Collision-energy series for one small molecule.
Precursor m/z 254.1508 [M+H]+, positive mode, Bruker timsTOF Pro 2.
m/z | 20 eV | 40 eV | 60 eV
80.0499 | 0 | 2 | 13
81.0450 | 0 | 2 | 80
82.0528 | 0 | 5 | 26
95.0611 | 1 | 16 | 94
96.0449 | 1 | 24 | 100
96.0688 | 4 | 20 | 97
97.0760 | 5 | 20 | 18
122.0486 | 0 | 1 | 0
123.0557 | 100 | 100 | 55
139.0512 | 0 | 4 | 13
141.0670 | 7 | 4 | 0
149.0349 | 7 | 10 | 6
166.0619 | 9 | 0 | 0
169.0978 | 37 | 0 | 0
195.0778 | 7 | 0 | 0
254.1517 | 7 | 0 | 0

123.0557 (C6H7N2O+) is most intense at low collision energy but is overtaken by 96.0449 (C5H6NO+) at high collision energy.
Molecular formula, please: C12H19N3O3
Structure, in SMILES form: CCOC(=O)c1cc(NC(=O)NC(C)C)cn1C
